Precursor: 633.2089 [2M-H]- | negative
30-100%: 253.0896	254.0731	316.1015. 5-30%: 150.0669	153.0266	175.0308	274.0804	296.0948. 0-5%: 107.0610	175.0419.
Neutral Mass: 317.1088
Formula: C15H13F2N5O
Precursor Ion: C30H25F4N10O2-
Smiles: N#Cc1cc(F)c(N2CCC(c3cc(O)nc(N)n3)C2)c(F)c1
Instrument: Bruker timsTOF Pro 2
Collision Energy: 60 eV
Ccs: 269.8
